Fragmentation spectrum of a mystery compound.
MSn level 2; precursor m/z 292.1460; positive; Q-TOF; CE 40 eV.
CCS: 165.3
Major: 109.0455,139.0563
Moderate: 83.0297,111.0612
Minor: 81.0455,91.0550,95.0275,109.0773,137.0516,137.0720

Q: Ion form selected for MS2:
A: [M+H]+
Q: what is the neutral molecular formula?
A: C15H18FN3O2
Q: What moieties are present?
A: methoxy; secondary amine; benzene ring; pyrazole; aryl fluoride
Q: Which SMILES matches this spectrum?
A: COc1ccc(F)cc1CNC1CCOC1c1ccn[nH]1
